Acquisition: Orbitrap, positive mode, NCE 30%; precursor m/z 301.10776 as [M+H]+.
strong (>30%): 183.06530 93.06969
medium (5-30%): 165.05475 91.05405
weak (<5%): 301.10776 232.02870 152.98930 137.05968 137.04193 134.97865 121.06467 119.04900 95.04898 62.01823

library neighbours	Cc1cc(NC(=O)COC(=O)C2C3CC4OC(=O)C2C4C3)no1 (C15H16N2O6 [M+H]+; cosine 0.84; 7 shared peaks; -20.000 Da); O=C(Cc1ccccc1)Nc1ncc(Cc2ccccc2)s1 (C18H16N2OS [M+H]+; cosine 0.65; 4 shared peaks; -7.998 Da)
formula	C17H16O5
fragments	183.06530 C9H11O4+, 165.05475 C9H9O3+, 119.04900 C8H7O+, 93.06969 C7H9+, 91.05405 C7H7+
rdbe	10
smiles	O=C(COC(=O)C1C2CC3OC(=O)C1C3C2)c1ccccc1
